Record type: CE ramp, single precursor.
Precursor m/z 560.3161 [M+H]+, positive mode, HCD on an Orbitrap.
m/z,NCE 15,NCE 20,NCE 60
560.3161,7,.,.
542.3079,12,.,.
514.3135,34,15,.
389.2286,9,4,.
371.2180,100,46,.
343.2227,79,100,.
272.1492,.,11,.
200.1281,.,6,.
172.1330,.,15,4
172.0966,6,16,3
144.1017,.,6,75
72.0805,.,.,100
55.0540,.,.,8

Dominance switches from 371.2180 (C18H31N2O6+) to 72.0805 (C4H10N+) across the collision energy range.
Formula: C26H45N3O10
Smiles: CC(O)C(=O)NC(C(=O)OC(C(=O)NC(C(=O)OC(C)C(=O)NC(C(=O)O)C(C)C)C(C)C)C(C)C)C(C)C
